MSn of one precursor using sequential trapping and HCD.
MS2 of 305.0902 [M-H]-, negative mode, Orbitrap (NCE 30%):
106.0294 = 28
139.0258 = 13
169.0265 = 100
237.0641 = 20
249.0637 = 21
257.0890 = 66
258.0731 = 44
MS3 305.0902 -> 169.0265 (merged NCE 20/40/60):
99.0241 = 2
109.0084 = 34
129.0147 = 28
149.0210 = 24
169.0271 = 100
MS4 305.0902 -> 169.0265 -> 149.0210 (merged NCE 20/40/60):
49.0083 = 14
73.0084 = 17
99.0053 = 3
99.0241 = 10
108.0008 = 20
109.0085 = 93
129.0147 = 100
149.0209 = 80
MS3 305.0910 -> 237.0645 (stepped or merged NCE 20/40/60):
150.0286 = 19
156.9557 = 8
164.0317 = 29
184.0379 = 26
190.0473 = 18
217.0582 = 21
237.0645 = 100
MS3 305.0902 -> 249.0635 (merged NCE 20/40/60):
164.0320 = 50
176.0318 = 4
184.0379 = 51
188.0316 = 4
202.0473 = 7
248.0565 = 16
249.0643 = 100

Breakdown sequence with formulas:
C16H12F3N2O- -(C7H8N2O)-> C9H4F3- -(FH)-> C9H3F2-
C16H12F3N2O- -(C3H4O)-> C13H8F3N2-
FORMULA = C16H13F3N2O
SMILES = FC(F)(F)c1ccc(C#CCNC(=O)CC2(C#N)CC2)cc1
